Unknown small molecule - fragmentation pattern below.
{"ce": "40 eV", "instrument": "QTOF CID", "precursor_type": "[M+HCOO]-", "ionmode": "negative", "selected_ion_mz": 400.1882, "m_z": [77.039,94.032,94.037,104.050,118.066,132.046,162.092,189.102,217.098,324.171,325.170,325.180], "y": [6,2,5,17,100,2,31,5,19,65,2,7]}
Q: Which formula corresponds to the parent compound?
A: C20H25N3O3
Q: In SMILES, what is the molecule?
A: O=C(NCc1ccc(OC2CCCC2)nc1)NC(CO)c1ccccc1
